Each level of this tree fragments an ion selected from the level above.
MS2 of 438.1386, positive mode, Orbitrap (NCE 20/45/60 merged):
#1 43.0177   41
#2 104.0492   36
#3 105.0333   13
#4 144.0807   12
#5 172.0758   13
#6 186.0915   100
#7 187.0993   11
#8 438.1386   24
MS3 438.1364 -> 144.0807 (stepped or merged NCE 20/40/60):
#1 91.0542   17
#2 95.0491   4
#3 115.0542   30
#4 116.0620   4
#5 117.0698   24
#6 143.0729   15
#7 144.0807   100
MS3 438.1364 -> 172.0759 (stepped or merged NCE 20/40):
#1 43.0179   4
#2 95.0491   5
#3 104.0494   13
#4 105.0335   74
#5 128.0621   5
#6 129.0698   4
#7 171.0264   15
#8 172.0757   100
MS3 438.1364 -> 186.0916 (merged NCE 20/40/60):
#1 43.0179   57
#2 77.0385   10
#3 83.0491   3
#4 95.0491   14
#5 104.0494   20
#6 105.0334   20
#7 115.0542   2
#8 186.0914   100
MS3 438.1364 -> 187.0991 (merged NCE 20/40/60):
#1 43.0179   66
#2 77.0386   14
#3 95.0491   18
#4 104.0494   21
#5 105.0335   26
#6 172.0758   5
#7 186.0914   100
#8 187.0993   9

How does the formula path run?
C24H24NO5S+ -(C14H14O5S)-> C10H10N+
C24H24NO5S+ -(C13H14O4S)-> C11H10NO+
C24H24NO5S+ -(C12H12O4S)-> C12H12NO+
C24H24NO5S+ -(C12H11O4S)-> C12H13NO+
adduct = [M+H]+
formula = C24H23NO5S
smiles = COC(Cc1ccc(OCCc2nc(-c3ccccc3)oc2C)c2ccsc12)C(=O)O
name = Aleglitazar
